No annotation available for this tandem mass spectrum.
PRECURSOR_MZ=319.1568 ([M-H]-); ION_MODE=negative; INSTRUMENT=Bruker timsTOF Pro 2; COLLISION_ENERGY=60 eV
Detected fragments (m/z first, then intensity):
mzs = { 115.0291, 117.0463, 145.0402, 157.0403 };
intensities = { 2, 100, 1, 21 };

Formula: C19H20N4O
Smiles: N#Cc1ccc(NC(=O)CN2CCC(c3ccncc3)CC2)cc1
